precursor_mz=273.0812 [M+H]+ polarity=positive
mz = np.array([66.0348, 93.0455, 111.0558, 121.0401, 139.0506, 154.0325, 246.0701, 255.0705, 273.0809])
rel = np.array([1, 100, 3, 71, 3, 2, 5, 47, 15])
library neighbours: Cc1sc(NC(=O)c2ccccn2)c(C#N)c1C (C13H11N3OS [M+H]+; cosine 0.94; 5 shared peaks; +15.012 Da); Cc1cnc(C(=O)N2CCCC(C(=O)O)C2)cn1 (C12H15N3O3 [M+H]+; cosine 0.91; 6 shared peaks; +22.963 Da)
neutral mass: 272.0732
candidate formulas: C13H12N4OS (+2.7 ppm), C12H17ClN2OS (-4.0 ppm), C10H10F2N4O3 (+6.7 ppm), C14H13N2O2P (+9.0 ppm); 33 CHNOPSFCl formulas within 10 ppm
formula: C13H12N4OS
smiles: Cc1cnc(C(=O)Nc2sc(C)c(C)c2C#N)cn1
instrument: Bruker timsTOF Pro 2
collision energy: 20 eV
ccs: 163.9
